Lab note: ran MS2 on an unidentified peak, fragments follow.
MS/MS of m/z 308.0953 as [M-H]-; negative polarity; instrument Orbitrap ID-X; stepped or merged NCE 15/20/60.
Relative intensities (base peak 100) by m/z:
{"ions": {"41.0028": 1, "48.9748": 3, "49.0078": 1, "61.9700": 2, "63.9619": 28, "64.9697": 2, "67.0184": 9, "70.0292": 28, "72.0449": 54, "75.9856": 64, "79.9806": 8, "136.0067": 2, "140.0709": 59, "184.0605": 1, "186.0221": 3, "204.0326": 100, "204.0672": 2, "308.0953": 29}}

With [M-H]- as the ion type, we get M = 308.0953 + 1.0073 = 309.1026.
Even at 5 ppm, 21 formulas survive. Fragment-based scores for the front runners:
C10H20ClN5O2S -0.2 ppm, 71%
C9H20N5O3PS +0.4 ppm, 72%
C8H16FN7O3S +2.1 ppm, 72%
C13H21F2NOS2 -2.2 ppm, 73%
C15H19NO4S -2.9 ppm, 100%
m/z 140.0709: C7H10NO2- (C15H19NO4S); unassigned (C13H21F2NOS2).
Of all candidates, C15H19NO4S explains the product ions best (-2.9 ppm, RDBE 7).
How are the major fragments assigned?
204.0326 C7H10NO4S-, loss of C8H8
140.0709 C7H10NO2-, loss of C8H8O2S
75.9856 CH2NOS-, loss of C14H16O3
72.0449 C3H6NO-, loss of C12H12O3S
63.9619 O2S-, loss of C15H18NO2
Bond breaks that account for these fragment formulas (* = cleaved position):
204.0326 *S(=O)(=O)NCC(C)(O)c1ccco1
140.0709 *NCC(C)(O)c1ccco1
72.0449 *NCC(*)(C)O
Pretty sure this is CC(O)(CNS(=O)(=O)CCc1ccccc1)c1ccco1 - formula checks out as C15H19NO4S.
